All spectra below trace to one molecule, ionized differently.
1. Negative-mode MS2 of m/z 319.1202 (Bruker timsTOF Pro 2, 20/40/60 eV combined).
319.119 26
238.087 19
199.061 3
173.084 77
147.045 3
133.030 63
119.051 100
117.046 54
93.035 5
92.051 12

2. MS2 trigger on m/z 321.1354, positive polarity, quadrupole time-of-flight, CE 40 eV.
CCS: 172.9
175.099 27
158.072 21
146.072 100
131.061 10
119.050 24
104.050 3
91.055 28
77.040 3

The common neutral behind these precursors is 320.1275 from 319.1202 as [M-H]-; 320.1281 from 321.1354 as [M+H]+.
Q: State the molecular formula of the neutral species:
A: C18H16N4O2
Q: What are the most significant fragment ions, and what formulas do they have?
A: from the [M-H]- precursor, 173.084 C9H9N4-; 133.030 C8H5O2-; 119.051 C8H7O-; 93.035 C6H5O-
Q: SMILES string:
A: O=C(NCc1nncn1-c1ccccc1)C1COc2ccccc21
